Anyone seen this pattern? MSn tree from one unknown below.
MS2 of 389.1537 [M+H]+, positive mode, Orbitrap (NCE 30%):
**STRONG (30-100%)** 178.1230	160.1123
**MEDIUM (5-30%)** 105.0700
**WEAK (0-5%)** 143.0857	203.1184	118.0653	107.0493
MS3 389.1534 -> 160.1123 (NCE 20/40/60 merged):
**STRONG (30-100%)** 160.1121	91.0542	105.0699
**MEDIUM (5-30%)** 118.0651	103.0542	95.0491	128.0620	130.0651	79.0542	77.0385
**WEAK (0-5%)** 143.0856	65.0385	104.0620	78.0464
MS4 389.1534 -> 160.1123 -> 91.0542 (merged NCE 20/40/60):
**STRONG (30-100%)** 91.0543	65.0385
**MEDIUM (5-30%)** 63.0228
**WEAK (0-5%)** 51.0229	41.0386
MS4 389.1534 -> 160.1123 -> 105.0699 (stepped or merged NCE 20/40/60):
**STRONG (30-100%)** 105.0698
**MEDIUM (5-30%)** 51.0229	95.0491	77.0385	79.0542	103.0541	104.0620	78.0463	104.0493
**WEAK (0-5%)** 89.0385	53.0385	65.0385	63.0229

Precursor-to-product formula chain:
C20H25N2O4S+ -(C9H11NO4S)-> C11H14N+ -(C4H7N)-> C7H7+
C20H25N2O4S+ -(C9H11NO4S)-> C11H14N+ -(C3H5N)-> C8H9+
formula	C20H24N2O4S
smiles	CC1CN(C(=O)NCc2ccc(S(C)(=O)=O)cc2)CC(c2ccccc2)O1
